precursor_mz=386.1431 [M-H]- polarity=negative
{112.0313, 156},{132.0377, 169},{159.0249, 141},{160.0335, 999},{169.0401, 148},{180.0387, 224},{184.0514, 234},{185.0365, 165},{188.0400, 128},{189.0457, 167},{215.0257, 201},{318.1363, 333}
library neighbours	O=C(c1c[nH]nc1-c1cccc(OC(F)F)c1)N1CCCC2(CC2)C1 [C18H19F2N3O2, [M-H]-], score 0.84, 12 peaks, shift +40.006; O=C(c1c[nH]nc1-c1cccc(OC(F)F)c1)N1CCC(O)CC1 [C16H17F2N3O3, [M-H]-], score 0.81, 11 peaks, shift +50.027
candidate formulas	C19H19F2N5O2 (-0.8 ppm), C10H21F3N9O2P (-1.1 ppm), C25H17N5 (+5.1 ppm); 92 CHNOPSFCl formulas within 10 ppm
formula	C19H19F2N5O2
smiles	Cn1cc(C2CCN(C(=O)c3c[nH]nc3-c3cccc(OC(F)F)c3)C2)cn1
instrument	Bruker timsTOF Pro 2
collision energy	60 eV
ccs	198.2
